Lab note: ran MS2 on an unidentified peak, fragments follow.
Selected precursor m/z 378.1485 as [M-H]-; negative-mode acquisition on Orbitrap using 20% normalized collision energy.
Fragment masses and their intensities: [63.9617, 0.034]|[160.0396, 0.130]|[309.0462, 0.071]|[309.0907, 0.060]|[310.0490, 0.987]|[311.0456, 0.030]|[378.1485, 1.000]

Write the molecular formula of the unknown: C18H25N3O4S. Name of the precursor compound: N-(2-(4-(1,1-dioxidotetrahydro-2H-thiopyran-4-yl)piperazin-1-yl)-2-oxoethyl)benzamide. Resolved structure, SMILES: O=C(NCC(=O)N1CCN(C2CCS(=O)(=O)CC2)CC1)c1ccccc1.
